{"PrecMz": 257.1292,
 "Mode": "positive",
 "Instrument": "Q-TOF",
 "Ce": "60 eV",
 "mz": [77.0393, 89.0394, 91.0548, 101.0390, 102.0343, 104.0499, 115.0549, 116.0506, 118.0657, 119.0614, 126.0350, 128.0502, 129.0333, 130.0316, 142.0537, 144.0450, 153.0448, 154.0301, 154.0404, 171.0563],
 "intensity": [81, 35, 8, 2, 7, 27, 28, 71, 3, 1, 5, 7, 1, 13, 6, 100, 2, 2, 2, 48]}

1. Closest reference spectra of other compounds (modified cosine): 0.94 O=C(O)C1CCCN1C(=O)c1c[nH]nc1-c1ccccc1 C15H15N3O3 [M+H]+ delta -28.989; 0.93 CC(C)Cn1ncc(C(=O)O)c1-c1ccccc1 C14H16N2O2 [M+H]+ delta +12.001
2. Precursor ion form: [M+H]+
3. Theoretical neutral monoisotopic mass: 256.1212
4. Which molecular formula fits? C15H16N2O2
5. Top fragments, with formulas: 171.0563 C10H7N2O+; 144.0450 C9H6NO+; 142.0537 C9H6N2+; 128.0502 C9H6N+; 126.0350 C9H4N+; 116.0506 C8H6N+; 77.0393 C6H5+
6. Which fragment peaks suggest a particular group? 77.0393 = phenyl
7. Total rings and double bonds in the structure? 9
8. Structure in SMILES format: O=C(O)c1cnn(C2CCCC2)c1-c1ccccc1
